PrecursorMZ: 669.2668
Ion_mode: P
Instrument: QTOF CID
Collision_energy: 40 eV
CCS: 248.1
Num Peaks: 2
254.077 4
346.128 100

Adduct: [2M+Na]+
Neutral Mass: 323.1382
Formula: C17H17N5O2
